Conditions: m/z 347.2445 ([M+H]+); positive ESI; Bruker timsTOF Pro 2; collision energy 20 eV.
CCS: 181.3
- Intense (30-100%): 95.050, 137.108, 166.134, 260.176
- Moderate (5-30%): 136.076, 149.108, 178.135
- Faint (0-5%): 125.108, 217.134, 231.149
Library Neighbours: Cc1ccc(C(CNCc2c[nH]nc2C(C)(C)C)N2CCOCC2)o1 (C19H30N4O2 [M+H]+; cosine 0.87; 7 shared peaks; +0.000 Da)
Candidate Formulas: C12H30N10S (-1.0 ppm), C19H30N4O2 (+1.0 ppm), C9H28F2N10O2 (+2.2 ppm), C16H34N4O2S (-8.7 ppm); 16 CHNOPSFCl formulas within 10 ppm
Formula: C19H30N4O2
Fragments: 260.176 C15H22N3O+; 166.134 C9H16N3+; 137.108 C8H13N2+; 136.076 C8H10NO+; 95.050 C6H7O+
Name: {[1-methyl-3-(propan-2-yl)-1H-pyrazol-4-yl]methyl}[2-(5-methylfuran-2-yl)-2-(morpholin-4-yl)ethyl]amine
Smiles: Cc1ccc(C(CNCc2cn(C)nc2C(C)C)N2CCOCC2)o1
